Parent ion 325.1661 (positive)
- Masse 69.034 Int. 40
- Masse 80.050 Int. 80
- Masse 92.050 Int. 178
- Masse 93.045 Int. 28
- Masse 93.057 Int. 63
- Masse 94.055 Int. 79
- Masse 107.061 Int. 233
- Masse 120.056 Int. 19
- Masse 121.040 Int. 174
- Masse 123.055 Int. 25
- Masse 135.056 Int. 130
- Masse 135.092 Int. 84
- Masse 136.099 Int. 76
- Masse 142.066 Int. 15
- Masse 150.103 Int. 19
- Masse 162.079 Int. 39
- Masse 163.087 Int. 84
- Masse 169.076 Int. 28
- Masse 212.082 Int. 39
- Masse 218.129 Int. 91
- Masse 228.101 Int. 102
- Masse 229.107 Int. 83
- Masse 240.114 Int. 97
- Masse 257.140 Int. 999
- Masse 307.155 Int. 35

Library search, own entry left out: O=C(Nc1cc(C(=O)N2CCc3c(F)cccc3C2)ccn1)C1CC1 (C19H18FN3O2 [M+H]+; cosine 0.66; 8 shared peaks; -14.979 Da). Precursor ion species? [M+H]+. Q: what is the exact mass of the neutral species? 324.1586. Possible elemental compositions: C10H22ClFN8O (-0.3 ppm), C18H20N4O2 (+0.6 ppm), C15H24ClF3N2 (+2.5 ppm), C17H24O6 (+4.7 ppm), C16H19F3N4 (+8.2 ppm); 33 CHNOPSFCl formulas within 10 ppm. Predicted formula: C18H20N4O2. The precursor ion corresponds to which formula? C18H21N4O2+. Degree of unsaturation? 11. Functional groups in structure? amide; pyridine. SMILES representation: CCN(Cc1ccncc1)C(=O)c1ccnc(NC(=O)C2CC2)c1. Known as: 2-cyclopropaneamido-N-ethyl-N-[(pyridin-4-yl)methyl]pyridine-4-carboxamide. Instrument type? Bruker timsTOF Pro 2. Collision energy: 40 eV. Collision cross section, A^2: 183.6.
